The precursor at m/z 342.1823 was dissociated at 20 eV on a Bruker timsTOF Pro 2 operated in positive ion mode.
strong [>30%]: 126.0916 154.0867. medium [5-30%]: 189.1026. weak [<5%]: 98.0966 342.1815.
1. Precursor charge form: [M+H]+
2. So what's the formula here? C19H23N3O3
3. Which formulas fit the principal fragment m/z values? 189.1026 C11H13N2O+, 154.0867 C8H12NO2+, 126.0916 C7H12NO+, 98.0966 C6H12N+
4. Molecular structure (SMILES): Cc1nc(-c2ccc(NC(=O)CN3CCCCCC3=O)cc2)oc1C
